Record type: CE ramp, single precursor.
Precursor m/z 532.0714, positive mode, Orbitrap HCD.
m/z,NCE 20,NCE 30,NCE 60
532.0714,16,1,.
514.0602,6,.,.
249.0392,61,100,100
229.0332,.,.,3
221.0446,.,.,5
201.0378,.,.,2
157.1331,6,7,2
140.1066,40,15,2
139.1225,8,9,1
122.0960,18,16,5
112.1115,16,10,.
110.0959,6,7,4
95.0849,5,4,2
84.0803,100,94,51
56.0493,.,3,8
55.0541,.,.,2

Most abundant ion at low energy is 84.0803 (C5H10N+); at high energy it is 249.0392 (C13H6F3NO+).
1. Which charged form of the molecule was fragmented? [M+H]+
2. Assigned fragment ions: 249.0392 C13H6F3NO+; 140.1066 C8H14NO+; 122.0960 C8H12N+; 112.1115 C7H14N+; 84.0803 C5H10N+
3. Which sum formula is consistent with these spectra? C21H21F3IN3O2
4. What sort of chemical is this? Benzene and substituted derivatives / Benzoic acids and derivatives
5. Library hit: Cobimetinib
6. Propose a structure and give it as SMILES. O=C(c1ccc(F)c(F)c1Nc1ccc(I)cc1F)N1CC(O)(C2CCCCN2)C1
